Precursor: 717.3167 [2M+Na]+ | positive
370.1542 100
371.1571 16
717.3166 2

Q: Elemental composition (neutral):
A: C21H21N3O2
Q: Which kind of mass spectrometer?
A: Bruker timsTOF Pro 2
Q: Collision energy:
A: 20 eV
Q: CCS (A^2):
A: 265.7
